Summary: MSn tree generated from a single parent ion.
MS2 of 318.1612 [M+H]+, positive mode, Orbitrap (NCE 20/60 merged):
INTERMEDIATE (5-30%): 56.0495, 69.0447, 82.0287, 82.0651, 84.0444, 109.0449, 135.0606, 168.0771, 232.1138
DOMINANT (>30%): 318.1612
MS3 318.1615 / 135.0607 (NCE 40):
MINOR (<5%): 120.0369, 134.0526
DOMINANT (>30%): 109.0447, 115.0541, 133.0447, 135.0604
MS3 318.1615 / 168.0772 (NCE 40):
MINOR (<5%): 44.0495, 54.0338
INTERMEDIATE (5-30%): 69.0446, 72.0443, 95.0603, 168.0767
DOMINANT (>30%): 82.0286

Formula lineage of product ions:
C17H21FN3O2+, minus C8H13N3O2 gives C9H8F+
C17H21FN3O2+, minus C10H11F gives C7H10N3O2+
Give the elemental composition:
C17H20FN3O2
Molecular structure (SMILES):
Cn1c(N2CCC(c3cccc(F)c3)CC2)cc(=O)n(C)c1=O
